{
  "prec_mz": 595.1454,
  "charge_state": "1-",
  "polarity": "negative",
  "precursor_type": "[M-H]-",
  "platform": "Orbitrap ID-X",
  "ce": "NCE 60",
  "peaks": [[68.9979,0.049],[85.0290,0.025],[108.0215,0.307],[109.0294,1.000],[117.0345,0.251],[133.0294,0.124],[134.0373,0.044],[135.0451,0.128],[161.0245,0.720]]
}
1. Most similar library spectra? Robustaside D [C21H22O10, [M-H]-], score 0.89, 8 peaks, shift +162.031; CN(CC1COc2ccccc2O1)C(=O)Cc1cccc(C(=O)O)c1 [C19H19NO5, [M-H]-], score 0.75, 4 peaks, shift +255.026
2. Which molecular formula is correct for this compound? C30H28O13
3. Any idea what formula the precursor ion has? C30H27O13-
4. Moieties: ester; ketone; phenol; alcohol; benzene ring
5. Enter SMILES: O=C1C=CC(O)(C=CC(=O)OCC2OC(Oc3ccc(O)cc3)C(O)C(OC(=O)C=CC3(O)C=CC(=O)C=C3)C2O)C=C1
